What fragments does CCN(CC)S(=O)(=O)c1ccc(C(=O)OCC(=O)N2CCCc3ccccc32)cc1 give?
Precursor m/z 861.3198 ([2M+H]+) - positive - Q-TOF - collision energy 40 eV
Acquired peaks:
major | 298.0733	240.0681
moderate | 299.0704	134.0961
minor | 300.0653
CCS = 289.9
